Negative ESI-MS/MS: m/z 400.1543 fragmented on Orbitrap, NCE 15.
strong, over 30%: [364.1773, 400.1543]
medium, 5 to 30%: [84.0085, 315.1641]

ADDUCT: [M+Cl]-
FORMULA: C20H23N5O2
FRAGMENTS: 364.1773 C20H22N5O2-
GROUPS: amide, benzene ring, indole, piperidine, pyrazole
SMILES: Cc1cc(C2CCCN(C(=O)Cn3cc(C(N)=O)c4ccccc43)C2)n[nH]1
